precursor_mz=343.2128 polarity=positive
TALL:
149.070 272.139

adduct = [M+H]+
neutral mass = 342.2056
formula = C19H26N4O2
groups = amide; tertiary amine; pyrrolidine; furan; pyrazole
smiles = Cc1ccc(C(CNC(=O)c2cnn(C)c2C2CC2)N2CCCC2)o1
instrument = Orbitrap ID-X
collision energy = 20% (normalized)
